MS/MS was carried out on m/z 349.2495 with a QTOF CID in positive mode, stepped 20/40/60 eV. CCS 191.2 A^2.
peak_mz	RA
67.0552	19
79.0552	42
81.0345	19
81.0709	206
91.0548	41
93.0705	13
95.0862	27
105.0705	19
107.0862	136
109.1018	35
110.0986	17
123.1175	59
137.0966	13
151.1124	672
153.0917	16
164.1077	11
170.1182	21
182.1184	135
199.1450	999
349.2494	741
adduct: [M+H]+
neutral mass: 348.2413
precursor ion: C20H33N2O3+
fragments: 199.1450 C10H19N2O2+; 182.1184 C10H16NO2+; 151.1124 C10H15O+; 123.1175 C9H15+; 107.0862 C8H11+; 91.0548 C7H7+; 81.0709 C6H9+; 79.0552 C6H7+
formula: C20H32N2O3
rdbe: 6
groups: amide; piperidine
smiles: CC1(C)CCC(=CC(=O)N2CCC(C3OCCC3C(N)=O)CC2)CC1
